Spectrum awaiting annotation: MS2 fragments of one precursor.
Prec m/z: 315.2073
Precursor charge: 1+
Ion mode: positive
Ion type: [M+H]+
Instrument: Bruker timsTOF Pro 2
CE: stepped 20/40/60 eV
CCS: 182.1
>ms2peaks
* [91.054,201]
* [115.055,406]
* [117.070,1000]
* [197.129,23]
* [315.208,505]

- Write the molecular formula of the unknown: C19H26N2O2
- Connectivity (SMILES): O=C(N1CCCC1)C1(O)CCCN(CC=Cc2ccccc2)C1
